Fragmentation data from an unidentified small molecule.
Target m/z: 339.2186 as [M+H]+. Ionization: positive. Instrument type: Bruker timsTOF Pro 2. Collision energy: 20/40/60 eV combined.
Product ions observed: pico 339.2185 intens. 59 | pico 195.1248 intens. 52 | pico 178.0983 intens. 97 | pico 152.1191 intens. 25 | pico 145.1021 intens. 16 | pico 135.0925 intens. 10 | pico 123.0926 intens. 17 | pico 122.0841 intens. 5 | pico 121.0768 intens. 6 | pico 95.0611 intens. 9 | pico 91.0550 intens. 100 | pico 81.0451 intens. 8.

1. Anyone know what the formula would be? C20H26N4O
2. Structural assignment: C1CC(C(NC(=O)N2CCCC(c3ncc[nH]3)C2)c2ccccc2)C1
